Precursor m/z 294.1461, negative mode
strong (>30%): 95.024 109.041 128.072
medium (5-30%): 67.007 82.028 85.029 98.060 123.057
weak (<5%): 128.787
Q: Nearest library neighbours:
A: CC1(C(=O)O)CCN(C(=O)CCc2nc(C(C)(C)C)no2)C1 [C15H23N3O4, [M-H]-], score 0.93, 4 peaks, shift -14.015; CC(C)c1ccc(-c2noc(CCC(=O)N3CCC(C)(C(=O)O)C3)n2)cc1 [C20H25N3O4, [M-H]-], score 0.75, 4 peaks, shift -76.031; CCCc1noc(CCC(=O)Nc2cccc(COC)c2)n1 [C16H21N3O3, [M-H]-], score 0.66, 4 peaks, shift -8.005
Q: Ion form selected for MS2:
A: [M-H]-
Q: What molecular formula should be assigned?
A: C14H21N3O4
Q: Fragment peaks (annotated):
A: 128.072 C6H10NO2-, 123.057 C6H7N2O-, 109.041 C5H5N2O-, 98.060 C5H8NO-, 95.024 C4H3N2O-, 85.029 C4H5O2-, 67.007 C3HNO-
Q: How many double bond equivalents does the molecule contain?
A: 6
Q: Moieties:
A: carboxylic acid, amide, pyrrolidine
Q: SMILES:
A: CC(C)c1noc(CCC(=O)N2CCC(C)(C(=O)O)C2)n1
Q: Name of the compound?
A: 3-methyl-1-{3-[3-(propan-2-yl)-1,2,4-oxadiazol-5-yl]propanoyl}pyrrolidine-3-carboxylic acid
Q: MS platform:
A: Bruker timsTOF Pro 2
Q: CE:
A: 60 eV
Q: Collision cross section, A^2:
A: 191.2
